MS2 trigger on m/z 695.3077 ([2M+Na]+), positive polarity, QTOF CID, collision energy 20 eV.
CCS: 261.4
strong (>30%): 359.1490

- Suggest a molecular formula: C19H20N4O2
- Peak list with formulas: 359.1490 C19H20N4NaO2+
- DBE: 12
